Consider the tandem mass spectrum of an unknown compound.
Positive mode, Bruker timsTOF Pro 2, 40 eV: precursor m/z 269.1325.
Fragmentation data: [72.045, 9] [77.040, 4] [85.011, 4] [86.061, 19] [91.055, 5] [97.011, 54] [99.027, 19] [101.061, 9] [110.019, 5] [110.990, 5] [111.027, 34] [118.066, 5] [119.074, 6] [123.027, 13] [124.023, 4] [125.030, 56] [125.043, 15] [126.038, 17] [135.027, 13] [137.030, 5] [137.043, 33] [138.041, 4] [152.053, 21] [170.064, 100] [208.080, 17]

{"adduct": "[M+H]+", "precursor_ion": "C13H21N2O2S+", "fragments": "170.064 C8H12NOS+, 125.030 C6H7NS+, 97.011 C5H5S+", "formula": "C13H20N2O2S", "name": "3-amino-2-methyl-1-[2-(thiophen-2-yl)morpholin-4-yl]butan-1-one", "smiles": "C1COC(c2cccs2)CN1C(=O)C(C)C(C)N"}
